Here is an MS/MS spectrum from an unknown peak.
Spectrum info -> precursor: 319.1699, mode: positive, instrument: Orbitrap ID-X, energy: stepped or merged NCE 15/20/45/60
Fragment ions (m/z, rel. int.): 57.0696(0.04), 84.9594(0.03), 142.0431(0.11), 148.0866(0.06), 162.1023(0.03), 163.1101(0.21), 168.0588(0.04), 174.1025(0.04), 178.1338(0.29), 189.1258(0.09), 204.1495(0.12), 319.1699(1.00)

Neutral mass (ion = [M+H]+): 319.1699 - 1.0073 = 318.1626 Da.
Candidates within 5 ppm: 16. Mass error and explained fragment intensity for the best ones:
C15H22N6S -0.1 ppm, 97%
C13H24FN4O2P +1.7 ppm, 94%
C12H20F2N6O2 +3.3 ppm, 80%
C12H23FN6OS -3.7 ppm, 94%
C17H23ClN4 +4.7 ppm, 83%
Consensus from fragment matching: C15H22N6S (-0.1 ppm error, RDBE 8).
Formulas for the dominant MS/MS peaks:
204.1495 C12H18N3+, loss of C3H5N3S
189.1258 C11H15N3+, loss of C4H8N3S
178.1338 C10H16N3+, loss of C5H7N3S
174.1025 C10H12N3+, loss of C5H11N3S
168.0588 C7H10N3S+, loss of C8H13N3
163.1101 C9H13N3+, loss of C6H10N3S
148.0866 C8H10N3+, loss of C7H13N3S
142.0431 C5H8N3S+, loss of C10H15N3
57.0696 C4H9+, loss of C11H14N6S; butyl cation
Output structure Cc1nnc(N2CCN(c3ccc(C(C)(C)C)nn3)CC2)s1, formula C15H22N6S.
